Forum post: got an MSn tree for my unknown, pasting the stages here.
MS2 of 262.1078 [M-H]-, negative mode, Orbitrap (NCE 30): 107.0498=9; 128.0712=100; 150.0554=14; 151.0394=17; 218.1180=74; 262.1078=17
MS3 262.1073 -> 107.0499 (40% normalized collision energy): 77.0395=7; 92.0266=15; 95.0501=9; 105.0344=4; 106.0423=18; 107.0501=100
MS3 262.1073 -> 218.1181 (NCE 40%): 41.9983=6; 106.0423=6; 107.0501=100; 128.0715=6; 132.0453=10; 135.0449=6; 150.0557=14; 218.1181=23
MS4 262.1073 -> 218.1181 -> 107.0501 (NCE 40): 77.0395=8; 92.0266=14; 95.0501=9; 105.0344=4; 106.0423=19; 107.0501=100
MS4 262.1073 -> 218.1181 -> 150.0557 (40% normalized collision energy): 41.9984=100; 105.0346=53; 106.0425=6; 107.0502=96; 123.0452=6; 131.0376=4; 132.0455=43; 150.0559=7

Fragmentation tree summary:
C14H16NO4- -(C7H9NO3)-> C7H7O-
C14H16NO4- -(CO2)-> C13H16NO2- -(C6H9NO)-> C7H7O-
C14H16NO4- -(CO2)-> C13H16NO2- -(C5H8)-> C8H8NO2-
{"formula": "C14H17NO4", "smiles": "Cc1ccc(O)c(C(=O)N2CCC(C(=O)O)CC2)c1"}
